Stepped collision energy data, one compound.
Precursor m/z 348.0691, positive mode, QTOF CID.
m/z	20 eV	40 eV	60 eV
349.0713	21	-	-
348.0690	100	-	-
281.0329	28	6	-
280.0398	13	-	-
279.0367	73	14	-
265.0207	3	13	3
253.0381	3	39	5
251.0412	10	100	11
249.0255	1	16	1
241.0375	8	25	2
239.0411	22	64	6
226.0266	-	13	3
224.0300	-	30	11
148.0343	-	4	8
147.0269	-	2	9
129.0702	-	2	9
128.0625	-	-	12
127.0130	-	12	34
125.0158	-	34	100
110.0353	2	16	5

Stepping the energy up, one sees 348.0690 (C15H15ClN5OS+) lose its lead to 125.0158 (C7H6Cl+).
Ion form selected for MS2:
[M+H]+
Fragment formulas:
279.0367 C13H12ClN2OS+, 265.0207 C12H10ClN2OS+, 251.0412 C12H12ClN2S+, 249.0255 C12H10ClN2S+, 239.0411 C11H12ClN2S+, 224.0300 C11H11ClNS+, 125.0158 C7H6Cl+, 110.0353 C4H4N3O+
Determine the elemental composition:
C15H14ClN5OS
Resolved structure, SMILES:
Cc1nc(NC(=O)Cn2cncn2)sc1Cc1ccccc1Cl
